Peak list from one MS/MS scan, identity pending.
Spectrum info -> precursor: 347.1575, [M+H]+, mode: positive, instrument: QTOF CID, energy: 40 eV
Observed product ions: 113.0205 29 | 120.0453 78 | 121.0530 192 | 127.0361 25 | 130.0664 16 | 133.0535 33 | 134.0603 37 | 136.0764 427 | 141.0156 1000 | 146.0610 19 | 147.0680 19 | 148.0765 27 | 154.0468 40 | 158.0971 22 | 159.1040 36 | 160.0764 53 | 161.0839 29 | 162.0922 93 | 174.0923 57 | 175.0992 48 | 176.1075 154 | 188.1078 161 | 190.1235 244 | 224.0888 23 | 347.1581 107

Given [M+H]+, one obtains M = 347.1575 - 1.0073 = 346.1502 Da.
66 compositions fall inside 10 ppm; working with C19H20F2N2O2 (+2.7 ppm; RDBE 10).
Here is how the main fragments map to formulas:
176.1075 C11H14NO+, loss of C8H7F2NO
175.0992 C11H13NO+, loss of C8H8F2NO
154.0468 C8H6F2N+, loss of C11H15NO2
141.0156 C7H3F2O+, loss of C12H18N2O
134.0603 C8H8NO+, loss of C11H13F2NO
Q: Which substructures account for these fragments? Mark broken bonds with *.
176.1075 *C1CCN(c2ccccc2OC)C1
175.0992 *C1CCN(c2ccccc2OC)C1
141.0156 *C(=O)c1ccc(F)cc1F
Top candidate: 2,4-difluoro-N-{[1-(2-methoxyphenyl)pyrrolidin-3-yl]methyl}benzamide, C19H20F2N2O2, SMILES COc1ccccc1N1CCC(CNC(=O)c2ccc(F)cc2F)C1
